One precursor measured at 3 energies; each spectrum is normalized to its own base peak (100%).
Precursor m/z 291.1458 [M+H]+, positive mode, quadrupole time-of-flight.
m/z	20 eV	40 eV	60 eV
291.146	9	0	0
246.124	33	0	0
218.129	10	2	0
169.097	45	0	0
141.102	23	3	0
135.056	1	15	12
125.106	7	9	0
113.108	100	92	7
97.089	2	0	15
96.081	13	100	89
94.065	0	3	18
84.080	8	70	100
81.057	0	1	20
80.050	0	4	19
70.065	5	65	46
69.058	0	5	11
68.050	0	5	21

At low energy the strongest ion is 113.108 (C6H13N2+), but at high energy 84.080 (C5H10N+) outgrows it.
Fragments: 246.124 C13H16N3O2+; 218.129 C12H16N3O+; 141.102 C7H13N2O+; 135.056 C7H7N2O+; 113.108 C6H13N2+; 97.089 C6H11N+; 96.081 C6H10N+; 94.065 C6H8N+
Formula: C14H18N4O3
Smiles: Cc1ccc(-c2noc(CN3CCCCC(N)C3=O)n2)o1
Name: 3-amino-1-{[3-(5-methylfuran-2-yl)-1,2,4-oxadiazol-5-yl]methyl}azepan-2-one
